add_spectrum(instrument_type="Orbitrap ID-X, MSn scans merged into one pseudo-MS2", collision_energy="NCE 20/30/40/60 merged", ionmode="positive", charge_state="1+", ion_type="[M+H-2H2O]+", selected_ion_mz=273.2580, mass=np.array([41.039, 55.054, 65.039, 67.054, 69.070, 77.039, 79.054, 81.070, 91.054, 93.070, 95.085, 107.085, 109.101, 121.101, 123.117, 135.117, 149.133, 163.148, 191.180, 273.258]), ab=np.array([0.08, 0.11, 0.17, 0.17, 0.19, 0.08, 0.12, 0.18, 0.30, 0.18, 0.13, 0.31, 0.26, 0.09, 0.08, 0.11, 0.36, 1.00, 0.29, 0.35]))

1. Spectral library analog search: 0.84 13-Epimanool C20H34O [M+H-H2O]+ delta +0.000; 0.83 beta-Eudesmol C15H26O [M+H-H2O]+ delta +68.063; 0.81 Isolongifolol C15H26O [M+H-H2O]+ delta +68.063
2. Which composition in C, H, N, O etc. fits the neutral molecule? C20H36O2
3. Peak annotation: 191.180 C14H23+; 163.148 C12H19+; 149.133 C11H17+; 109.101 C8H13+; 107.085 C8H11+; 93.070 C7H9+; 91.054 C7H7+; 69.070 C5H9+
4. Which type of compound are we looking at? Prenol lipids / Diterpenoids
5. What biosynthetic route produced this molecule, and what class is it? Terpenoids > Diterpenoids > Labdane diterpenoids
6. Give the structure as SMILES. C=CC(C)(O)CCC1C(C)(O)CCC2C(C)(C)CCCC21C
7. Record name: Sclareol
8. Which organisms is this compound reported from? Salvia sclarea, Cistus creticus and others
